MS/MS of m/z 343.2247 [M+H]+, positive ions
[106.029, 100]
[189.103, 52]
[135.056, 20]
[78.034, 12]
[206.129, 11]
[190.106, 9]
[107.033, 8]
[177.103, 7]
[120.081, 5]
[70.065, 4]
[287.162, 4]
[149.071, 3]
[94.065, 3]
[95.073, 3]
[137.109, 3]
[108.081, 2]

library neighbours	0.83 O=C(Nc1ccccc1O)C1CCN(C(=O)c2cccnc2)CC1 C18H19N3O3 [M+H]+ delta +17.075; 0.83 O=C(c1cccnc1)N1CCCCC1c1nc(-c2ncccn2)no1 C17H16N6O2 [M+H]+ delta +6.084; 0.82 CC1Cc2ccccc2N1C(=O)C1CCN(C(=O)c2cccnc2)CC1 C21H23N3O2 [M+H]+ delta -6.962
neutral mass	342.2168
formula	C18H26N6O
smiles	CC(C)(C)n1cc(CNC2CCN(C(=O)c3ccncc3)CC2)nn1
instrument	Bruker timsTOF Pro 2
collision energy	40 eV
ccs	187.2
